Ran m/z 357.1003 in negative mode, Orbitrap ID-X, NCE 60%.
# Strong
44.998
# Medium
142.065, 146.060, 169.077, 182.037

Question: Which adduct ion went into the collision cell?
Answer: [M+HCOO]-
Question: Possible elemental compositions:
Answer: C9H18F5N2O2P (-1.6 ppm), C10H18ClF5N2O (-2.2 ppm), C18H17ClN2O (-2.7 ppm); 27 CHNOPSFCl formulas within 5 ppm
Question: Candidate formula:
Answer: C18H17ClN2O
Question: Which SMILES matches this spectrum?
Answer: O=C(CCc1ccc2cc[nH]c2c1)NCc1cccc(Cl)c1
Question: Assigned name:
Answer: N-[(3-CHLOROPHENYL)METHYL]-3-(1H-INDOL-6-YL)PROPANAMIDE
